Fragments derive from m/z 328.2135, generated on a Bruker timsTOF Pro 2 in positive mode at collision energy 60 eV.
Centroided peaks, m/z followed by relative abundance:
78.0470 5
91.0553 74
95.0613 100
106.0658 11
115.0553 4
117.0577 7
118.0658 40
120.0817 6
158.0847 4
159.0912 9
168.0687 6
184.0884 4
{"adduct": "[M+H]+", "formula": "C18H25N5O", "smiles": "C1CN(Cc2cccc(NCc3ccnn3C)c2)CCN1C(C)=O"}
